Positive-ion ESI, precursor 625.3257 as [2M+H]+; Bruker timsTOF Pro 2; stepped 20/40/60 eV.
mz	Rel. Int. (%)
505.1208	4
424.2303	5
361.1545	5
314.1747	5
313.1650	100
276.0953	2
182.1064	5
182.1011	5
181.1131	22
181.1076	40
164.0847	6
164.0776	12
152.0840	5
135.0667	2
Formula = C17H20N4O2
Rdbe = 10
Smiles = O=C(NC1CCN(C(=O)CCc2ccccc2)C1)c1cc[nH]n1
